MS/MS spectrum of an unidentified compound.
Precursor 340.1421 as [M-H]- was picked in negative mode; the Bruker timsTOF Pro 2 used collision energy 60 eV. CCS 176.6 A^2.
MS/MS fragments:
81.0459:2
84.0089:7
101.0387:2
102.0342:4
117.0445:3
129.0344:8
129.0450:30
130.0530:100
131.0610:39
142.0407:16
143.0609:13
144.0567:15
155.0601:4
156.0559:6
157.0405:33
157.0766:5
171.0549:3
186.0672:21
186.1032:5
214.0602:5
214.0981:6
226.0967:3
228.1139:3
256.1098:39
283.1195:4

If [M-H]- is correct, the neutral compound is 340.1421 + 1.0073 = 341.1494 Da.
Tolerance 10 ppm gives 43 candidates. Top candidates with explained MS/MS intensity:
C14H20FN5O4 -1.6 ppm, 99%
C17H19N5O3 +1.7 ppm, 100%
C11H20N9O2P +4.7 ppm, 99%
C15H18F3N5O +8.9 ppm, 100%
C12H17F2N9O -8.9 ppm, 99%
Coverage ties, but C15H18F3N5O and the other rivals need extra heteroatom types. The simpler C17H19N5O3 is right (+1.7 ppm; RDBE 11).
Working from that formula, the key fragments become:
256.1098 C14H14N3O2-, loss of C3H4N2O
186.0672 C10H8N3O-, loss of C7H10N2O2
157.0405 C9H5N2O-, loss of C8H13N3O2
131.0610 C8H7N2-, loss of C9H11N3O3
129.0450 C8H5N2-, loss of C9H13N3O3
Observed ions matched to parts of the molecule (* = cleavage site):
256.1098 *C1CN(C(=O)Cc2ccc3cn[nH]c3c2)CC(C)O1
157.0405 *C(=O)Cc1ccc2cn[nH]c2c1
131.0610 *Cc1ccc2cn[nH]c2c1
129.0450 *Cc1ccc2cn[nH]c2c1
Match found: C17H19N5O3 / Cc1nnc(C2CN(C(=O)Cc3ccc4cn[nH]c4c3)CC(C)O2)o1
